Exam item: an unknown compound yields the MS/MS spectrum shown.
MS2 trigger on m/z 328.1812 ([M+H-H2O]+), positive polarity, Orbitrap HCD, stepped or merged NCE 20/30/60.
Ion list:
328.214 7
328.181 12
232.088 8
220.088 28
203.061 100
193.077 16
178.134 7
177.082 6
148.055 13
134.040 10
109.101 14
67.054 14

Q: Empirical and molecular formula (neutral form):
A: C19H24FN3O2
Q: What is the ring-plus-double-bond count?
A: 9
Q: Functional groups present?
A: amide, alcohol, benzene ring, pyrazole, aryl fluoride
Q: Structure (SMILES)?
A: Cn1cc(-c2ccc(F)c(C(=O)NCC3(C)CCCCC3O)c2)cn1
